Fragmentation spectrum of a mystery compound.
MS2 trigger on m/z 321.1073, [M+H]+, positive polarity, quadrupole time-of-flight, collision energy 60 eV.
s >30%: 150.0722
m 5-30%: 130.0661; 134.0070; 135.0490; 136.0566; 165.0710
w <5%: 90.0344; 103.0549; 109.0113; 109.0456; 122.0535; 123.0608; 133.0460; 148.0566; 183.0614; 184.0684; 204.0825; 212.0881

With [M+H]+ as the ion type, we get M = 321.1073 - 1.0073 = 320.1000.
formula_candidates=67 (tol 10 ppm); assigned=C16H17FN2O2S; error=+1.7 ppm; rdbe=9
Main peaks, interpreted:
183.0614 C13H8F+, loss of C3H10N2O2S
150.0722 C9H9FN+, loss of C7H9NO2S
136.0566 C8H7FN+, loss of C8H11NO2S
109.0456 C7H6F+, loss of C9H12N2O2S; fluorobenzyl
Substructures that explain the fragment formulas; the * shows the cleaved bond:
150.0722 *N1CCCc2cccc(F)c21
109.0456 *Cc1cccc(F)c1*
These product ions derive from NS(=O)(=O)c1ccccc1CN1CCCc2cccc(F)c21, molecular formula C16H17FN2O2S.
